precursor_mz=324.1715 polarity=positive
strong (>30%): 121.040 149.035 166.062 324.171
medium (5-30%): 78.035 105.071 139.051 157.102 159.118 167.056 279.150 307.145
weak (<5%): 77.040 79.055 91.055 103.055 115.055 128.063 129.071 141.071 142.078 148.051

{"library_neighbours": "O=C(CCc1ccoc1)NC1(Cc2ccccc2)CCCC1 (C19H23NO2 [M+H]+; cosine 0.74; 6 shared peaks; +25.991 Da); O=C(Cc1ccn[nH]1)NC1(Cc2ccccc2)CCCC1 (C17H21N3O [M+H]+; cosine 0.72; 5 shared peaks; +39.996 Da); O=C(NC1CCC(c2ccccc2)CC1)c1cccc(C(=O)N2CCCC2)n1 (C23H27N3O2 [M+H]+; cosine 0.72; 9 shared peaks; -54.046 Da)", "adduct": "[M+H]+", "neutral_mass": "323.1634", "candidate_formulas": "C13H27Cl2N5 (-0.4 ppm), C19H21N3O2 (+2.6 ppm), C14H19F2N7 (-8.6 ppm); 29 CHNOPSFCl formulas within 10 ppm", "formula": "C19H21N3O2", "smiles": "Cc1cccc(C2(NC(=O)c3ccc(C(N)=O)nc3)CCCC2)c1", "instrument": "Bruker timsTOF Pro 2", "collision_energy": "stepped 20/40/60 eV", "ccs": "184.8"}
